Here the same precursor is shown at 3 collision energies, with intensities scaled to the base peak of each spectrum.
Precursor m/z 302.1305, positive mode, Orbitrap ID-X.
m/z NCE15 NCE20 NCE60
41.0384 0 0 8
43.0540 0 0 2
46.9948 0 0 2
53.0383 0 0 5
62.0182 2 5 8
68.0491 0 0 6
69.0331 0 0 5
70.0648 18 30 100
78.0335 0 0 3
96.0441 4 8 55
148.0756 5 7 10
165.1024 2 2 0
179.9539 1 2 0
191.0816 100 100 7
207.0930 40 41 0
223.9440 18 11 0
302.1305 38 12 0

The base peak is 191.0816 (C10H11N2O2+) when the collision energy is low and 70.0648 (C4H8N+) when it is high.
Note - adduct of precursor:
[M+H]+
Main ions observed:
207.0930 C11H12FN2O+, 191.0816 C10H11N2O2+, 96.0441 C5H6NO+, 70.0648 C4H8N+
Which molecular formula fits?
C16H16FN3O2
Can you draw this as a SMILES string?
n1ccccc1OC1CCN(C(=O)Nc2ccc(F)cc2)C1
